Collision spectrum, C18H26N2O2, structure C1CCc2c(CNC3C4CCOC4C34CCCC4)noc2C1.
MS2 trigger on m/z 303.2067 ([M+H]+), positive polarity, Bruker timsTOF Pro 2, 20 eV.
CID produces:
Peak m/z	INTENSITY
303.2076	100
151.1126	59
153.1030	26
107.0861	6
133.1018	6
83.0502	6
91.0549	4
233.1655	4
81.0708	3
105.0707	2
Ion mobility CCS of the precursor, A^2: 176.8
